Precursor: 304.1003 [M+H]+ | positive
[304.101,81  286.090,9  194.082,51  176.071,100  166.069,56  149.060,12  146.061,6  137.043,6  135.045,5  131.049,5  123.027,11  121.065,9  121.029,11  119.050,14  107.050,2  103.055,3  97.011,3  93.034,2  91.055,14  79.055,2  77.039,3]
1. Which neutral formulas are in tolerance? C16H17NO3S (+0.4 ppm), C14H11F2N5O (-0.5 ppm), C11H18ClN5OS (+3.2 ppm), C9H20ClFN3O3P (+5.1 ppm), C9H22NO6PS (+8.2 ppm); 46 CHNOPSFCl formulas within 10 ppm
2. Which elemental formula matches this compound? C16H17NO3S
3. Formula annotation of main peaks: 194.082 C10H12NO3+; 176.071 C10H10NO2+; 166.069 C9H12NS+
4. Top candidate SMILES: O=C(O)c1ccccc1OCCN1CCc2sccc2C1
5. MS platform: Bruker timsTOF Pro 2
6. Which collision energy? stepped 20/40/60 eV
7. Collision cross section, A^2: 166.3
